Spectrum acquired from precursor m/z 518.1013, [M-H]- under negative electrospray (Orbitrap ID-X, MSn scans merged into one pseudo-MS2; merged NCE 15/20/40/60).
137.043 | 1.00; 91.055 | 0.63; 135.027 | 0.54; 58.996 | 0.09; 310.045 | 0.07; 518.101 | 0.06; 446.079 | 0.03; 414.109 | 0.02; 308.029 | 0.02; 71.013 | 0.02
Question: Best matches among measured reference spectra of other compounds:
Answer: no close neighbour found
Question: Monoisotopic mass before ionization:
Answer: 519.1093
Question: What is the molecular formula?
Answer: C29H26ClNO2S2
Question: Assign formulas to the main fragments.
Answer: 446.079 C26H21ClNS2-, 310.045 C18H13ClNS-, 137.043 C8H9S-, 135.027 C8H7S-, 91.055 C7H7-, 58.996 C2H3S-
Question: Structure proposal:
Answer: O=C(O)CCSC(SCCc1ccccc1)c1ccc(C=Cc2ccnc3cc(Cl)ccc23)cc1
